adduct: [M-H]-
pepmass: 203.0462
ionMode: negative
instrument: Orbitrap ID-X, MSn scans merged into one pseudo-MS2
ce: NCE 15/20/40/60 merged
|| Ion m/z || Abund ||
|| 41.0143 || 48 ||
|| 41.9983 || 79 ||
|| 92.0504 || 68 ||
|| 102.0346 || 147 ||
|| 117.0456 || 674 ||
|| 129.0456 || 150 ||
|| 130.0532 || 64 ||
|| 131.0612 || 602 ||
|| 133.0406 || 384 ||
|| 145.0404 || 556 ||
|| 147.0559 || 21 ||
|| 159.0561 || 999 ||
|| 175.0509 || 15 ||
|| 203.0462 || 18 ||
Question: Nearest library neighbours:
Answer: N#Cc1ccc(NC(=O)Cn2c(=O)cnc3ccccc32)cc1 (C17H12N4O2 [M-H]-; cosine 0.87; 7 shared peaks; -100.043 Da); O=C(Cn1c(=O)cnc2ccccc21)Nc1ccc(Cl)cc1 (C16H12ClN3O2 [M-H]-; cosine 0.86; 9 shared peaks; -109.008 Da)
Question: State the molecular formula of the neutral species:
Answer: C10H8N2O3
Question: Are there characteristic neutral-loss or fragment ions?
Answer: 41.9983 = cyanate
Question: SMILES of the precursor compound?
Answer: O=C(O)Cn1c(=O)cnc2ccccc21
